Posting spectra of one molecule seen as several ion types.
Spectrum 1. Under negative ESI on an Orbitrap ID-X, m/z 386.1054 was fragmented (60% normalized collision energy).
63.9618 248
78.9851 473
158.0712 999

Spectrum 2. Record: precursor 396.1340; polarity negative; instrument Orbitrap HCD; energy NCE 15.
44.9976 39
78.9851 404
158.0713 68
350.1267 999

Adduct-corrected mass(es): 351.1360 from 386.1054 as [M+Cl]-; 351.1358 from 396.1340 as [M+HCOO]-.
1. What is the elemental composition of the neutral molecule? C15H21N5O3S
2. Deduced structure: Cc1cc(-c2ccncc2)nn1CCNC(=O)CN(C)S(C)(=O)=O
